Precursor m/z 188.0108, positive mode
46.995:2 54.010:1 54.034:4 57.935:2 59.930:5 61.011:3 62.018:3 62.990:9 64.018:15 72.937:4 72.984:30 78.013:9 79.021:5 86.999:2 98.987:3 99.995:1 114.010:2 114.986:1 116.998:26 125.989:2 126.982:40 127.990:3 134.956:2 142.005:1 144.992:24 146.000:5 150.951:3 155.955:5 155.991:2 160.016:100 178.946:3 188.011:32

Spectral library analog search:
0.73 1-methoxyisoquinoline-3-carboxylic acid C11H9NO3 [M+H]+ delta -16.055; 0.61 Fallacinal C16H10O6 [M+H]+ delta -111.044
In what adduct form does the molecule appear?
[M+H]+
Formulas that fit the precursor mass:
C6H6NO4P (+0.4 ppm), C7H6ClNO3 (-0.5 ppm), C5H8ClF2NS (+0.6 ppm), C5H2FN3O4 (+3.2 ppm)
Proposed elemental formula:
C7H6ClNO3
Annotate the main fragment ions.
160.016 C6H7ClNO2+, 126.982 C5H2ClNO+, 116.998 C7HO2+
What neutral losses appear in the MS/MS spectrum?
CO (carbon monoxide) to 160.016
DBE:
5
Which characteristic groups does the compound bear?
carboxylic acid, methoxy, pyridine, aryl chloride
Putative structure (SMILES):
COc1ccc(Cl)c(C(=O)O)n1
Title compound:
3-Chloro-6-methoxypyridine-2-carboxylic acid
Instrument:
Orbitrap ID-X, MSn scans merged into one pseudo-MS2
Which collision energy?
merged NCE 20/30/40/60
